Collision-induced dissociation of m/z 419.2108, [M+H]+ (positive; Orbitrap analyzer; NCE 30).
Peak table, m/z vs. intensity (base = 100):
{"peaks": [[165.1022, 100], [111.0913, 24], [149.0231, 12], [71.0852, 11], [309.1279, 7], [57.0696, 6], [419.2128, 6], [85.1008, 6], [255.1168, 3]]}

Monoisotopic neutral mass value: 418.2039
Molecular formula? C21H30N4O3S
Formula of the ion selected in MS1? C21H31N4O3S+
Assign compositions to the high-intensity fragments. 309.1279 C15H21N2O3S+, 165.1022 C9H13N2O+, 111.0913 C6H11N2+
Which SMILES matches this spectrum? Cc1ccc(S(=O)(=O)N2CCN(C(=O)CCn3nc(C)c(C)c3C)CC2)cc1C
Name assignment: 1-[(3,4-dimethylphenyl)sulfonyl]-4-[3-(3,4,5-trimethyl-1H-pyrazol-1-yl)propanoyl]piperazine
